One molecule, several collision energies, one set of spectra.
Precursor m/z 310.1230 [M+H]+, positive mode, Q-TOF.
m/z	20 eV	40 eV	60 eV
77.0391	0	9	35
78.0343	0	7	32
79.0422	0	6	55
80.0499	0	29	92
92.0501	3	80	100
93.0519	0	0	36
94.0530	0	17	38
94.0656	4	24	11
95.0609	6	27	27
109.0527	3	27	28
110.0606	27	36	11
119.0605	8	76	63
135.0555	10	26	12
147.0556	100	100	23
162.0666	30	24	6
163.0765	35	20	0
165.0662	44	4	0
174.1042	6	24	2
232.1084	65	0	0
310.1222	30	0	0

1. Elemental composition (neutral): C14H19N3O3S
2. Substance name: dimethyl[(3-{[5-(propan-2-yl)-1,2,4-oxadiazol-3-yl]methoxy}phenyl)imino]-lambda6-sulfanone
3. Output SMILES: CC(C)c1nc(COc2cccc(N=S(C)(C)=O)c2)no1
